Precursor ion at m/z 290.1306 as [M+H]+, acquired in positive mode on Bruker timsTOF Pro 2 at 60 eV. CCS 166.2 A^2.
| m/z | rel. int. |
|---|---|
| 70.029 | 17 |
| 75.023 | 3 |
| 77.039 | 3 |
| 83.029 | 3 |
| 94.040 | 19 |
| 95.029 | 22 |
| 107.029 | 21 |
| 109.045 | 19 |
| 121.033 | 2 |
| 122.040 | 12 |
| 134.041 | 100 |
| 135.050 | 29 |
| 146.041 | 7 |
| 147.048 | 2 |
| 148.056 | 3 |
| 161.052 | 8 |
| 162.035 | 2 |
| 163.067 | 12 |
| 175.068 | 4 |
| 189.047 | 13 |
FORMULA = C15H16FN3O2
SMILES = CC1CN(C(=O)c2cncn2-c2ccc(F)cc2)CCO1
